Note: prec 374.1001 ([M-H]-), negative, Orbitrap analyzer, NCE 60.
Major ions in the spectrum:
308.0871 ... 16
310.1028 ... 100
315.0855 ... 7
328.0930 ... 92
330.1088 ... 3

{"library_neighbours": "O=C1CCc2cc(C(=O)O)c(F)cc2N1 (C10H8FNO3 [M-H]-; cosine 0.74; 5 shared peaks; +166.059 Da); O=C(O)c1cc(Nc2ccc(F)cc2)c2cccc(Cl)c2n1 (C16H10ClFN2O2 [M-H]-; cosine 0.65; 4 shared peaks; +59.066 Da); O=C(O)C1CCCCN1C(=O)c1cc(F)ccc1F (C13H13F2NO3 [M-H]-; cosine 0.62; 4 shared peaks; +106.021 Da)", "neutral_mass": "375.1071", "candidate_formulas": "C23H15F2NO2 (+0.8 ppm), C17H21Cl2F2N3 (-1.8 ppm), C10H20ClF2N7O2S (+4.8 ppm); 57 CHNOPSFCl formulas within 5 ppm", "formula": "C23H15F2NO2", "groups": "carboxylic acid; benzene ring; pyridine; aryl fluoride", "smiles": "Cc1c(-c2ccc(-c3ccccc3F)cc2)nc2ccc(F)cc2c1C(=O)O", "name": "Brequinar"}
